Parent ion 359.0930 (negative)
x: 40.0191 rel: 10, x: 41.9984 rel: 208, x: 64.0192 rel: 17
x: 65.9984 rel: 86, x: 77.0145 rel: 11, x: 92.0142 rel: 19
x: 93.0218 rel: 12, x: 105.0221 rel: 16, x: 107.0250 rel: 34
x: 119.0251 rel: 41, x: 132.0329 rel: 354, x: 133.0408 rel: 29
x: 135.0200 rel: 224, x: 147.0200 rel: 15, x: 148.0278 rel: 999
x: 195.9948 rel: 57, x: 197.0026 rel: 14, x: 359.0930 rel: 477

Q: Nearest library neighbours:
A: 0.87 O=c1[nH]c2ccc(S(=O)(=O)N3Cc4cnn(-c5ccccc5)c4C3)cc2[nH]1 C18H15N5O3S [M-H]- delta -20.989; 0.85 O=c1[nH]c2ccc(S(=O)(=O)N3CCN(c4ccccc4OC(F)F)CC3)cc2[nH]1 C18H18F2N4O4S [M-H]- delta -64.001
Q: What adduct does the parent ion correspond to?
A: [M-H]-
Q: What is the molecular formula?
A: C15H16N6O3S
Q: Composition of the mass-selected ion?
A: C15H15N6O3S-
Q: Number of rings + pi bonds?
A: 11
Q: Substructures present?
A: sulfonamide; benzene ring; piperazine; imidazole
Q: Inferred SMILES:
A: O=c1[nH]c2ccc(S(=O)(=O)N3CCN(c4cccnn4)CC3)cc2[nH]1
Q: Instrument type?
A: Orbitrap ID-X, MSn scans merged into one pseudo-MS2
Q: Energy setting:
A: stepped or merged NCE 20/40/45/60
